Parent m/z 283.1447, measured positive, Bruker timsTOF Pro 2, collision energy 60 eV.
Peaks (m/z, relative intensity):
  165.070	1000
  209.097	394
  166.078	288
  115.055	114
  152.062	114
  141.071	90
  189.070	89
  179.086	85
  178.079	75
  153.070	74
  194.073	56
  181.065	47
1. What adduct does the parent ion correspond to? [M+H]+
2. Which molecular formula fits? C17H18N2O2
3. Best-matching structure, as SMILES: c1cc(-c2ccc3c(c2)CCO3)ccc1CNC(=O)NC
4. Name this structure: 1-{[4-(2,3-dihydro-1-benzofuran-5-yl)phenyl]methyl}-3-methylurea
